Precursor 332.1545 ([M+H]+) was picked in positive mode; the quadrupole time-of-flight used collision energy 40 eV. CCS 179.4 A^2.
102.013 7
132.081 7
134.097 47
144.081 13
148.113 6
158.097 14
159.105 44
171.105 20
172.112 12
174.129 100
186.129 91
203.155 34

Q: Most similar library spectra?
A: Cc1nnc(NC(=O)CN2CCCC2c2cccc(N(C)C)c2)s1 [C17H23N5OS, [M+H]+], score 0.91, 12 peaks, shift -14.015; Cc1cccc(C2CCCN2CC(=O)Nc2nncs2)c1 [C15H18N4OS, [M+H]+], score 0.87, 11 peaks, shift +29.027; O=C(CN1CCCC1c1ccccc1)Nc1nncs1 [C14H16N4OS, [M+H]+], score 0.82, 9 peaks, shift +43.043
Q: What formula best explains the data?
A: C16H21N5OS
Q: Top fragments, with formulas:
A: 203.155 C13H19N2+; 186.129 C13H16N+; 174.129 C12H16N+; 159.105 C11H13N+; 134.097 C9H12N+
Q: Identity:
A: 2-{2-[3-(dimethylamino)phenyl]pyrrolidin-1-yl}-N-(1,3,4-thiadiazol-2-yl)acetamide
Q: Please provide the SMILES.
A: CN(C)c1cccc(C2CCCN2CC(=O)Nc2nncs2)c1
